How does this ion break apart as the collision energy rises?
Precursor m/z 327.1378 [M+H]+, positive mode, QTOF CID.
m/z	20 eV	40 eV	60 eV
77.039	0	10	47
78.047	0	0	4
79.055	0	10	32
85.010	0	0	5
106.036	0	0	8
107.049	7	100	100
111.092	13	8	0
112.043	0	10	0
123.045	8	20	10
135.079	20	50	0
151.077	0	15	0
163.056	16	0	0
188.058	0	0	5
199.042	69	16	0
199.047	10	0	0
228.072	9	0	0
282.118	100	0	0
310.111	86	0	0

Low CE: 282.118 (C14H20NO3S+) most intense. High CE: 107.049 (C7H7O+) most intense.
fragments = 310.111 C15H20NO4S+; 282.118 C14H20NO3S+; 199.042 C9H11O3S+; 135.079 C9H11O+; 111.092 C6H11N2+; 107.049 C7H7O+; 79.055 C6H7+; 77.039 C6H5+
formula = C15H22N2O4S
name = 1-(2-ethoxy-4-methylbenzenesulfonyl)piperidine-4-carboxamide
smiles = CCOc1cc(C)ccc1S(=O)(=O)N1CCC(C(N)=O)CC1
